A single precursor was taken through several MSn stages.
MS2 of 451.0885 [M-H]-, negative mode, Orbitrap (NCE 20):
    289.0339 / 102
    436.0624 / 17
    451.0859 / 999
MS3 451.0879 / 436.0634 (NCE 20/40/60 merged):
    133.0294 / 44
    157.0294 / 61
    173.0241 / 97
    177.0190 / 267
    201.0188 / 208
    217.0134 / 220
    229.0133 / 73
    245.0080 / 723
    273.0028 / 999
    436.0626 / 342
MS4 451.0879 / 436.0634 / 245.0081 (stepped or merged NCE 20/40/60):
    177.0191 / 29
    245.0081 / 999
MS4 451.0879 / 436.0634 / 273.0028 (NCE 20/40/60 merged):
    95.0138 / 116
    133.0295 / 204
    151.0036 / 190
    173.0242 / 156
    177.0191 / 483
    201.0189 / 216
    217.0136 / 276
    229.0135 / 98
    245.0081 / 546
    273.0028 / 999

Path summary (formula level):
C20H19O12-, minus CH3 gives C19H16O12-, minus C7H11O6 gives C12H5O6-
C20H19O12-, minus CH3 gives C19H16O12-, minus C6H11O5 gives C13H5O7-
Formula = C20H20O12
Class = Benzopyrans / 1-benzopyrans
Smiles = COc1c(OC2OC(CO)C(O)C(O)C2O)cc(O)c2c(=O)c3c(O)ccc(O)c3oc12
